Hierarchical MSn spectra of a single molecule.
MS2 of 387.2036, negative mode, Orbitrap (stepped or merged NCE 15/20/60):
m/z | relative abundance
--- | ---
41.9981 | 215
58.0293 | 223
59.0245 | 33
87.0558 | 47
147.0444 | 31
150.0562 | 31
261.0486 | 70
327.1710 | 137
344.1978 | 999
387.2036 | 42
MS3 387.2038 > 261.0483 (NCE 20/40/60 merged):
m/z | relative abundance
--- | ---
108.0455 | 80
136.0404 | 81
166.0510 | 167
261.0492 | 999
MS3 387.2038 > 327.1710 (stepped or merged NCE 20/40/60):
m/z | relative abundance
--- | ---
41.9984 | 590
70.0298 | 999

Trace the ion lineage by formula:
C20H27N4O4- -(CH4N2O)-> C19H23N2O3-
Adduct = [M-H]-
Formula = C20H28N4O4
Smiles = COc1cc(C)ccc1C(=O)N1CCC2(NC(=O)CCNC(N)=O)CCCC12
